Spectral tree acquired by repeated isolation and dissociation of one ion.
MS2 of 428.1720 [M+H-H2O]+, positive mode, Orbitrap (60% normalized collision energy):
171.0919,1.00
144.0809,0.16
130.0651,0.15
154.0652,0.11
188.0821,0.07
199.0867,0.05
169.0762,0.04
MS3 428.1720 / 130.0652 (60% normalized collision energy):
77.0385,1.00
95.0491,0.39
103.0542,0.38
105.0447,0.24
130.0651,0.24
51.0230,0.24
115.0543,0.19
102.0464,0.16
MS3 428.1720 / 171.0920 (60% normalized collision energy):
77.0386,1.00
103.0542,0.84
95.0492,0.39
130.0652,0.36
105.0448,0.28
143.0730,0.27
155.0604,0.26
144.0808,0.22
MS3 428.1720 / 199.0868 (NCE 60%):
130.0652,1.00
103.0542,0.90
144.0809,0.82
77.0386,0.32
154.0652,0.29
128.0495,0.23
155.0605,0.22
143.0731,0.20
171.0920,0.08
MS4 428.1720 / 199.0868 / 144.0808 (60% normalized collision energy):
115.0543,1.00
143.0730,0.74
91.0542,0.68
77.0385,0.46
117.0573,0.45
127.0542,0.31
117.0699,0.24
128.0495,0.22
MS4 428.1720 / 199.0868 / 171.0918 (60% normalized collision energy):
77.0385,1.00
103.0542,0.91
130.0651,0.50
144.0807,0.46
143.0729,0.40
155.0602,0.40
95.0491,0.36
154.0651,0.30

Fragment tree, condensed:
C24H22N5O3+, minus C15H14N4O3 gives C9H8N+
C24H22N5O3+, minus C13H11N3O3 gives C11H11N2+
C24H22N5O3+, minus C12H11N3O2 gives C12H11N2O+, minus C2HNO gives C10H10N+
C24H22N5O3+, minus C12H11N3O2 gives C12H11N2O+, minus CO gives C11H11N2+
FORMULA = C24H23N5O4
NP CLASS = Alkaloids / Anthranilic acid alkaloids
NAME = Fumiquinazoline a
SMILES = CC1NC2N(C1=O)c1ccccc1C2(O)CC1C(=O)NC(C)c2nc3ccccc3c(=O)n21
